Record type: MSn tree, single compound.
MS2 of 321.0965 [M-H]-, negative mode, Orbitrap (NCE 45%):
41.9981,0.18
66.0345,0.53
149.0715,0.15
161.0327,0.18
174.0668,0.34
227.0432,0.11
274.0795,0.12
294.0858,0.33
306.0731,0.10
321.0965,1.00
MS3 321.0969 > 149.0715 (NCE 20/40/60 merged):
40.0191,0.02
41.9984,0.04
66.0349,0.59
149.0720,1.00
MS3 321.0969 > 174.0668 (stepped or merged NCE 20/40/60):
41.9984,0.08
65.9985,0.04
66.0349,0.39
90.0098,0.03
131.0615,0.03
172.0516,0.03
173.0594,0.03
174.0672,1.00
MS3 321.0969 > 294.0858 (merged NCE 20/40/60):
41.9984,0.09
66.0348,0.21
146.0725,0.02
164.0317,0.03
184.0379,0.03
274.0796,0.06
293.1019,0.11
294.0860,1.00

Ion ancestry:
C15H12F3N4O- -(C7H3F3N2)-> C8H9N2O-
C15H12F3N4O- -(C6H4F3N)-> C9H8N3O-
C15H12F3N4O- -(CHN)-> C14H11F3N3O-
Q: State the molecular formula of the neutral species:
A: C15H13F3N4O
Q: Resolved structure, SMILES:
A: O=c1[nH]c(C2CC2)nc2c1CN(c1ccc(C(F)(F)F)cn1)C2
